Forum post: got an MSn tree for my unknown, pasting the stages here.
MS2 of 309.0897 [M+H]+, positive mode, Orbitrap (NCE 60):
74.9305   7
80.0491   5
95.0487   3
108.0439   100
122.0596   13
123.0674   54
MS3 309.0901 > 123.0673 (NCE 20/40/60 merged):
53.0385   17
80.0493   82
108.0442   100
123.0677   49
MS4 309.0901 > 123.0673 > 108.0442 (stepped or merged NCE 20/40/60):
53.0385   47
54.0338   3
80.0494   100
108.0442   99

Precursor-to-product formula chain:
C14H17N2O4S+ -(C7H8NO3S)-> C7H9NO+ -(CH3)-> C6H6NO+
Q: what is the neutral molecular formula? C14H16N2O4S. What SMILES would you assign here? COc1ccc(NS(=O)(=O)c2cc(N)ccc2OC)cc1.
